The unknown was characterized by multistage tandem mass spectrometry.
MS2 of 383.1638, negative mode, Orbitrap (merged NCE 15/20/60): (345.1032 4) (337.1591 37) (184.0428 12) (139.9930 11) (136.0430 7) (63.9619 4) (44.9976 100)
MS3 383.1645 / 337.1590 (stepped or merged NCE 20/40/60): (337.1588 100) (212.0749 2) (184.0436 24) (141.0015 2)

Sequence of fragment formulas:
C18H27N2O5S-, minus CH2O2 gives C17H25N2O3S-
1. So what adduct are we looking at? [M+HCOO]-
2. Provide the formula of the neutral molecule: C17H26N2O3S
3. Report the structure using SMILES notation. CCN(CC)S(=O)(=O)c1ccc(C(=O)NC2CCCCC2)cc1
